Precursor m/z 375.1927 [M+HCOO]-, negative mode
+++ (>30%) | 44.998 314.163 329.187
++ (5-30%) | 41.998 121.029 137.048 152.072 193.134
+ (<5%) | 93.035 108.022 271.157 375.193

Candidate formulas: C19H26N2O3 (+0.5 ppm), C17H28F2N2S (+1.1 ppm), C16H30ClF3O (+2.3 ppm); 14 CHNOPSFCl formulas within 5 ppm. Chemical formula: C19H26N2O3. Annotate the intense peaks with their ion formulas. 329.187 C19H25N2O3-, 314.163 C18H22N2O3-, 193.134 C11H17N2O-, 152.072 C8H10NO2-, 137.048 C7H7NO2-, 121.029 C7H5O2-, 93.035 C6H5O-, 41.998 CNO-. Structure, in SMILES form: COc1ccc(CNC(=O)NC23CC4CC(CC(C4)C2)C3)cc1O. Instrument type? Orbitrap ID-X, MSn scans merged into one pseudo-MS2. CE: stepped or merged NCE 15/20/40/60.
